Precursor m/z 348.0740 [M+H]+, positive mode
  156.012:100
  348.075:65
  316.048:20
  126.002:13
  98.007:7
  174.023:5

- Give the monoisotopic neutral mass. 347.0664
- MolecularFormula: C12H12F3N5O2S
- Assign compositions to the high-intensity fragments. 316.048 C11H9F3N5OS+
- Deduced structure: COCc1nc(C(=O)N2CCn3c(nnc3C(F)(F)F)C2)cs1
- MS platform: Bruker timsTOF Pro 2
- CE: stepped 20/40/60 eV
- Collision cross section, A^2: 166.2
